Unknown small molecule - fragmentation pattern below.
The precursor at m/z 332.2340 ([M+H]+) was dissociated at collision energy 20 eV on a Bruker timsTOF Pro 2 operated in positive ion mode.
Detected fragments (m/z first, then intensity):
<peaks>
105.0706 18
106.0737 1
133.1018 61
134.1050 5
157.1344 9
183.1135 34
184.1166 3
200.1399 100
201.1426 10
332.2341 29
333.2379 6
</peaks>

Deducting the [M+H]+ adduct from the precursor gives 332.2340 - 1.0073 = 331.2267 Da.
Candidates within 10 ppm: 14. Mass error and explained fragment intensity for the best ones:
C12H29N9S +0.2 ppm, 37%
C16H30FN3O3 -1.2 ppm, 58%
C19H29N3O2 +2.3 ppm, 90%
C12H26FN9O +6.9 ppm, 78%
C16H33N3O2S -7.9 ppm, 63%
Selected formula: C19H29N3O2 (error +2.3 ppm, RDBE 7).
Explained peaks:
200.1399 C9H18N3O2+, loss of C10H12
183.1135 C9H15N2O2+, loss of C10H15N
157.1344 C8H17N2O+, loss of C11H13NO
133.1018 C10H13+, loss of C9H17N3O2
105.0706 C8H9+, loss of C11H21N3O2
Product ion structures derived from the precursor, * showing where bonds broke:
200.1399 *NC(=O)N1CCC2OCCN(C)C2C1
183.1135 *C(=O)N1CCC2OCCN(C)C2C1
157.1344 *N1CCC2OCCN(C)C2C1
133.1018 *C(CC)c1ccc(C)cc1
Pretty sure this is 4-methyl-N-[1-(4-methylphenyl)propyl]-octahydro-2H-pyrido[4,3-b][1,4]oxazine-6-carboxamide, C19H29N3O2, SMILES CCC(NC(=O)N1CCC2OCCN(C)C2C1)c1ccc(C)cc1.
